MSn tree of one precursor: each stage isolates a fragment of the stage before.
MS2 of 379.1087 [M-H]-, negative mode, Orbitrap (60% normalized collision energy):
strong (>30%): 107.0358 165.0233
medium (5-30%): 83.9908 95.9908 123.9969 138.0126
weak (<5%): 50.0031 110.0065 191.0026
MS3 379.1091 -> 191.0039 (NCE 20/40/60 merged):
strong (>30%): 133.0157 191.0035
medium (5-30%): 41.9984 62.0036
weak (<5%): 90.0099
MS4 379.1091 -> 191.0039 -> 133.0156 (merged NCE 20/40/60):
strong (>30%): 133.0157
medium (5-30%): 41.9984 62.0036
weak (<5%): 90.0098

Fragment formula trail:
C17H15N8OS- -(C10H12N4)-> C7H3N4OS- -(C2H2S)-> C5HN4O-
1. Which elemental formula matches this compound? C17H16N8OS
2. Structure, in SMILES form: s1ccnc1-c1[nH]ncc1NC(=O)NCc1ccccc1Cn1cncn1
